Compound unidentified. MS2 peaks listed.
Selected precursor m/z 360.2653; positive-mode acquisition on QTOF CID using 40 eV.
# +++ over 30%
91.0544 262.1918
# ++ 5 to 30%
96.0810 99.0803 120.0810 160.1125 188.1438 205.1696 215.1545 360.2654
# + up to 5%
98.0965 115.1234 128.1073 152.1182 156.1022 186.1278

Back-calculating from [M+H]+, 360.2653 - 1.0073 yields a neutral mass of 359.2580 Da.
Got 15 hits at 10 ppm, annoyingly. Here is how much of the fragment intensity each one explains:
C21H33N3O2 +2.1 ppm, 96%
C14H30FN9O +6.4 ppm, 81%
C16H31F2N7 -8.0 ppm, 61%
C26H33N -9.1 ppm, 68%
C17H29N9 +9.6 ppm, 73%
Note: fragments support C21H33N3O2 best. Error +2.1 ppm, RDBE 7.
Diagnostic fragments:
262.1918 C15H24N3O+, loss of C6H10O
215.1545 C14H19N2+, loss of C7H15NO2
205.1696 C13H21N2+, loss of C8H13NO2
188.1438 C13H18N+, loss of C8H16N2O2
160.1125 C11H14N+, loss of C10H20N2O2
120.0810 C8H10N+, loss of C13H24N2O2
99.0803 C6H11O+, loss of C15H23N3O
96.0810 C6H10N+, loss of C15H24N2O2
91.0544 C7H7+, loss of C14H27N3O2; benzyl/tropylium
Best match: N-({[1-(1-benzylpyrrolidin-3-yl)ethyl]carbamoyl}methyl)-3,3-dimethylbutanamide (C21H33N3O2), SMILES CC(C)(C)CC(=O)NCC(=O)NC(C)C1CCN(Cc2ccccc2)C1
